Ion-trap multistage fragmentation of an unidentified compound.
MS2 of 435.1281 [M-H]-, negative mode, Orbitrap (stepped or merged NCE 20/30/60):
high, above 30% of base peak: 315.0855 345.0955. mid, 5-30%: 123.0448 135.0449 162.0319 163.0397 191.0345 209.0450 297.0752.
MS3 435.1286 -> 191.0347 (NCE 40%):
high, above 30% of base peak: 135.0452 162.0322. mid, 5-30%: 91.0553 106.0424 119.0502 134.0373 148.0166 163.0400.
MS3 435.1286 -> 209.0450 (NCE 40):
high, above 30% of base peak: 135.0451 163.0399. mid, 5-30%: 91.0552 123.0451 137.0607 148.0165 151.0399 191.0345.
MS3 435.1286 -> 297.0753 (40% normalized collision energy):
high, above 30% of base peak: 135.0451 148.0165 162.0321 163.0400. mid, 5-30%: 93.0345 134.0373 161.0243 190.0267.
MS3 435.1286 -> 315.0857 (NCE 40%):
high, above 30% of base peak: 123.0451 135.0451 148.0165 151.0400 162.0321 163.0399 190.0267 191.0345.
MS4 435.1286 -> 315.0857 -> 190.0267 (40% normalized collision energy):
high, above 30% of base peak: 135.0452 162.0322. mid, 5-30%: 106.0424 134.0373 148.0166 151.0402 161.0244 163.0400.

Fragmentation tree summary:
C21H23O10- -(C11H16O6)-> C10H7O4-
C21H23O10- -(C11H14O5)-> C10H9O5-
C21H23O10- -(C4H10O5)-> C17H13O5-
C21H23O10- -(C4H8O4)-> C17H15O6- -(C7H9O2)-> C10H6O4-
FORMULA	C21H24O10
NP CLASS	Shikimates and Phenylpropanoids / Flavonoids
SMILES	O=C(c1ccc(O)c(C2OC(CO)C(O)C(O)C2O)c1O)C(O)Cc1ccc(O)cc1
NAME	Coatlin A
